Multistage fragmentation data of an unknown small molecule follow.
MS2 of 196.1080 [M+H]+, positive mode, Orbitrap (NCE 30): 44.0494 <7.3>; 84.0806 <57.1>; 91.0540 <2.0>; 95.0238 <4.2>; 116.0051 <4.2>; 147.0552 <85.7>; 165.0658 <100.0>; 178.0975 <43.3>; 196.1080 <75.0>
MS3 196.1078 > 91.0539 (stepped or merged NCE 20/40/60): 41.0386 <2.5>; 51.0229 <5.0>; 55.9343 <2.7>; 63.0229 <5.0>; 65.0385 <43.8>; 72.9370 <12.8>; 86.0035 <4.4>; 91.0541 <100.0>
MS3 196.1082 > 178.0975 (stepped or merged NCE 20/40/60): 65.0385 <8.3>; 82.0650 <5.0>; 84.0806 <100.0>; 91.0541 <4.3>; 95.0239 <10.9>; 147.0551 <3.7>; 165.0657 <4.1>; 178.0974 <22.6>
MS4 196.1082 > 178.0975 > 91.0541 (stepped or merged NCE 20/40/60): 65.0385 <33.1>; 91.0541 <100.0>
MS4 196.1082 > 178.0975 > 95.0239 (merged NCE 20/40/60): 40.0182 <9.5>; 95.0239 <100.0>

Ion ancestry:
C9H14N3O2+ -(H2O)-> C9H12N3O+ -(C5H9N)-> C4H3N2O+
{"formula": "C9H13N3O2", "smiles": "C(=O)(O)c1cc(C2CCCN2C)[nH]n1", "name": "5-(1-methylpyrrolidin-2-yl)-1H-pyrazole-3-carboxylic acid"}
